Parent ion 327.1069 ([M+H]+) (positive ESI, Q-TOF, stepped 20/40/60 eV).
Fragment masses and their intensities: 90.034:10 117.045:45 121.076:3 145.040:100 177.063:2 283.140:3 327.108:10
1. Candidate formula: C14H13F3N4O2
2. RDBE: 9
3. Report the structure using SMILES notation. NC(=O)C1CN(C(=O)c2ccc3[nH]cnc3c2)CC1C(F)(F)F
